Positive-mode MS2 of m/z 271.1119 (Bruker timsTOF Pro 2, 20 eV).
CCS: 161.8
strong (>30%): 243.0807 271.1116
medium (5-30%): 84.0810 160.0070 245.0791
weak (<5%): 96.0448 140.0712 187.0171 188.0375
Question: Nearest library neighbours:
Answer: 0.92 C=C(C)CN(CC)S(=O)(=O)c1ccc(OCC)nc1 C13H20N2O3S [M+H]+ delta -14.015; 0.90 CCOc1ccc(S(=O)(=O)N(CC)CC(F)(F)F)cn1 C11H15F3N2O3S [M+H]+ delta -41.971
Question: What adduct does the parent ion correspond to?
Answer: [M+H]+
Question: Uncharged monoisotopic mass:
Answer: 270.1038
Question: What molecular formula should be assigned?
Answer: C12H18N2O3S
Question: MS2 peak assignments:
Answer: 243.0807 C10H15N2O3S+; 187.0171 C6H7N2O3S+; 160.0070 C5H6NO3S+; 84.0810 C5H10N+
Question: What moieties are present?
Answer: sulfonamide; pyridine
Question: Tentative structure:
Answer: C=C(C)CN(C)S(=O)(=O)c1ccc(OCC)nc1
Question: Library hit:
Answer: 6-ethoxy-N-methyl-N-(2-methylprop-2-en-1-yl)pyridine-3-sulfonamide
